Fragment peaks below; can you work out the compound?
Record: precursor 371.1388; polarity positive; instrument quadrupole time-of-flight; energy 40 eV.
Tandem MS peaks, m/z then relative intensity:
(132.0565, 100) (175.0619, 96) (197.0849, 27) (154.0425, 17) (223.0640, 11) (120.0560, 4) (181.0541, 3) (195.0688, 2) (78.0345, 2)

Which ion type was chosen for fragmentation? [M+H]+
What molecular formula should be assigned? C18H19ClN6O
Tentative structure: O=C(NCc1nnc2ccccn12)N1CCN(c2ccccc2Cl)CC1
What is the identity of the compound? 4-(2-chlorophenyl)-N-({[1,2,4]triazolo[4,3-a]pyridin-3-yl}methyl)piperazine-1-carboxamide
